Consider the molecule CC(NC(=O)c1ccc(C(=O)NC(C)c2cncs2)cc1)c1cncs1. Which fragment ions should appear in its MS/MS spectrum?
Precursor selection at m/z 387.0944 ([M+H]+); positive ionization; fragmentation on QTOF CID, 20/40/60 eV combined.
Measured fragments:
intense (> 30 %): 112.022. moderate (5–30 %): 276.080 / 85.011 / 259.054 / 387.094 / 148.039 / 114.018 / 86.006 / 103.018.
CCS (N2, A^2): 205.7
